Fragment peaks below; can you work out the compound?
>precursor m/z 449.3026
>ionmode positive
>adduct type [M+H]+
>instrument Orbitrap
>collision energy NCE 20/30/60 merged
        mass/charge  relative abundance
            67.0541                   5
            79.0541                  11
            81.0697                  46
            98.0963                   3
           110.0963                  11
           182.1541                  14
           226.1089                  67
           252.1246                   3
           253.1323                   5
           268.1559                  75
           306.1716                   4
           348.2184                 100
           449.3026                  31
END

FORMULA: C26H36N6O
GROUPS: secondary amine; aniline nitrogen; benzene ring; pyrazole; pyrimidine
SMILES: CC(C)c1c2cc(-c3ccnc(NC4CCC(NC5CCOCC5)CC4)n3)ccc2nn1C
